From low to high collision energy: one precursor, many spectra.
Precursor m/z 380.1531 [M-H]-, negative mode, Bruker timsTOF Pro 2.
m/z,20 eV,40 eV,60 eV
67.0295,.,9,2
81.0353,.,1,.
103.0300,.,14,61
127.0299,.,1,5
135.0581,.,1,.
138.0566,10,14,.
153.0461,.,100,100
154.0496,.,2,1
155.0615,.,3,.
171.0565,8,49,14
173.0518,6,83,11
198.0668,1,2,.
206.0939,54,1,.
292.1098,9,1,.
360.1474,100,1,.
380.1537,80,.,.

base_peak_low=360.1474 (C20H18N5O2-); base_peak_high=153.0461 (C10H5N2-)
{"formula": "C20H20FN5O2", "smiles": "c1ncc(-c2ccc(C(=O)NC3CC(Cn4cccn4)CC3O)c(F)c2)cn1", "name": "rac-2-fluoro-N-[(1R,2R)-2-hydroxy-4-[(1H-pyrazol-1-yl)methyl]cyclopentyl]-4-(pyrimidin-5-yl)benzamide"}
